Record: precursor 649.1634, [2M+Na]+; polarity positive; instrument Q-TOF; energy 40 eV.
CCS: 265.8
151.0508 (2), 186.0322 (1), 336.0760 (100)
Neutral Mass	313.0863
Formula	C16H12FN3O3
Fragments	336.0760 C16H12FN3NaO3+
Smiles	COc1cccnc1NC(=O)c1cc(-c2ccccc2F)on1
